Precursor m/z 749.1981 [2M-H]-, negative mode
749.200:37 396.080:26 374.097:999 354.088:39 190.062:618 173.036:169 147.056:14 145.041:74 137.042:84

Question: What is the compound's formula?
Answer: C18H15F2N3O4
Question: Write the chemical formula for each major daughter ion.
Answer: 190.062 C9H8N3O2-; 173.036 C9H5N2O2-; 145.041 C8H5N2O-
Question: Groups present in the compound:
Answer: carboxylic acid, amide, benzene ring, imidazole, aryl fluoride
Question: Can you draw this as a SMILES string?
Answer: c1cccc2c1[nH]c(=O)n2CC(=O)NC(CC(=O)O)c1ccc(F)cc1F
Question: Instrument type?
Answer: Bruker timsTOF Pro 2
Question: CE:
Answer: 20/40/60 eV combined
Question: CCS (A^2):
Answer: 247.0
